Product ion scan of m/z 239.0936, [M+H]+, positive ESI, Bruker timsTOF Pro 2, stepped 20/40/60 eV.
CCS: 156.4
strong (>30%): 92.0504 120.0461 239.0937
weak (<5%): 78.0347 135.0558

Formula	C13H10N4O
Smiles	Cc1ncccc1-c1nc(-c2ccccn2)no1
